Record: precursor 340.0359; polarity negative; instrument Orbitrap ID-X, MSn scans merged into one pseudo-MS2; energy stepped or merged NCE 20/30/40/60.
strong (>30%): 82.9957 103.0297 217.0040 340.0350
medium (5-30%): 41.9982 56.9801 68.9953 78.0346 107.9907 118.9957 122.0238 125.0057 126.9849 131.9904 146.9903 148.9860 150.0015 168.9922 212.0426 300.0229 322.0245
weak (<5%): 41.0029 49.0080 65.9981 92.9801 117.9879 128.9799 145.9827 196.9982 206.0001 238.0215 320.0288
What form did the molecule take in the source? [M-H]-. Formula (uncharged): C14H10F3N3O2S. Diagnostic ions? 41.9982 = cyanate. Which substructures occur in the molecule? amide, ketone, pyridine, thiophene, trifluoromethyl. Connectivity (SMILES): O=C(NN=C(CC(=O)c1cccs1)C(F)(F)F)c1cccnc1.
